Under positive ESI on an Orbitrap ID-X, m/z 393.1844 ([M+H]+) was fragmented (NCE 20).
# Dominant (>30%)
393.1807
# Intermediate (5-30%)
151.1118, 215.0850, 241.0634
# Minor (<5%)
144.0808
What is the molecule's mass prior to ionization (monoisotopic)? 392.1770. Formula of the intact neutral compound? C20H28N2O4S. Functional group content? amide, ketone, sulfonamide, benzene ring. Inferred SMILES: Cc1ccc(S(=O)(=O)N(C)C)cc1NC(=O)C12CCC(C)(C(=O)C1)C2(C)C. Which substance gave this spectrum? N-{5-[(dimethylamino)sulfonyl]-2-methylphenyl}-4,7,7-trimethyl-3-oxobicyclo[2.2.1]heptane-1-carboxamide.
